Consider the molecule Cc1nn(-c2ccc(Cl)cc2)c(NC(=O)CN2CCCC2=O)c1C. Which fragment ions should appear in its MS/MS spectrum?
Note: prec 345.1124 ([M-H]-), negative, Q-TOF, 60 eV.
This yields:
84.045,"27" = C4H6NO-
120.057,"13" = C6H6N3-
126.012,"100"
126.995,"24"
132.056,"19" = C7H6N3-
136.052,"14" = C6H6N3O-
151.007,"32"
195.043,"14"
203.994,"12"
211.073,"34"
219.033,"27" = C11H8ClN2O-
246.043,"20" = C12H9ClN3O-
